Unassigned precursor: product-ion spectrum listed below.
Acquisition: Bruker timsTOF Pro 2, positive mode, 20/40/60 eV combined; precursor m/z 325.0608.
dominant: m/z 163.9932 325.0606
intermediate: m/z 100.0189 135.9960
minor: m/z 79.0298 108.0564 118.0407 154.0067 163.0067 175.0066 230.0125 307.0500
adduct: [M+H]+
formula: C15H9ClN6O
smiles: N#Cc1ccc(Cl)c(C(=O)Nc2cnn(-c3ncccn3)c2)c1
